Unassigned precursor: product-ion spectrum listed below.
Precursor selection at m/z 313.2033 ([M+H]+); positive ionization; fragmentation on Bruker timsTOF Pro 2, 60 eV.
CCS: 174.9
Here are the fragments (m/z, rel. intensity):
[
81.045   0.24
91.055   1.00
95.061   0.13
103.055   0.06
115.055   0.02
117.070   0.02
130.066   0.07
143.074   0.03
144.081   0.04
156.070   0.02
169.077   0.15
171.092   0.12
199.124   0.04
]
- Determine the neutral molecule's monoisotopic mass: 312.1950
- What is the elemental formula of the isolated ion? C18H25N4O+
- What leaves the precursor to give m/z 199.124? C5H10N2O
- Suggest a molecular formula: C18H24N4O
- Functional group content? urea, benzene ring, imidazole
- Molecular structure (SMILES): C(NC(=O)N(C)C1CC1)c1nccn1CCCc1ccccc1
- Structure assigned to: 3-cyclopropyl-3-methyl-1-{[1-(3-phenylpropyl)-1H-imidazol-2-yl]methyl}urea
